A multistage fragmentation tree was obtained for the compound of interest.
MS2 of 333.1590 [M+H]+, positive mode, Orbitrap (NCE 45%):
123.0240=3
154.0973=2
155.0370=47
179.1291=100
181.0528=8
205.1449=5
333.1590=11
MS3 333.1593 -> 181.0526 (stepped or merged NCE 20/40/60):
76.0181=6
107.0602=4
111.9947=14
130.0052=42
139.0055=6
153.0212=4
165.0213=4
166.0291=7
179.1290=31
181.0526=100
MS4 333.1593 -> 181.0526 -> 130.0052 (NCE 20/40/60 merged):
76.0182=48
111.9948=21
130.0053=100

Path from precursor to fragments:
C16H22ClN6+ -(C7H12N4)-> C9H10ClN2+
- Suggest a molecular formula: C16H21ClN6
- Best-matching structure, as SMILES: N1(c2ccc(Cl)cn2)CCN(c2nc(C)cc(N(C)C)n2)CC1
